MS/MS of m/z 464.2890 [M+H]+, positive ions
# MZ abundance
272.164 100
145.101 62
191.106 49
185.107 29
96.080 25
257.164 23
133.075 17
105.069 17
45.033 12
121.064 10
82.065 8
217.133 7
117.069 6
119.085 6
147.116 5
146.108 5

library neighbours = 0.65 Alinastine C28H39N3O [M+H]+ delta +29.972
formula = C28H37N3O3
fragments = 272.164 C17H22NO2+, 191.106 C12H15O2+, 145.101 C11H13+
class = Organoheterocyclic compounds > Benzimidazoles
name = Bilastine
smiles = CCOCCn1c(C2CCN(CCc3ccc(C(C)(C)C(=O)O)cc3)CC2)nc2ccccc21
instrument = Orbitrap ID-X
collision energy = NCE 60%
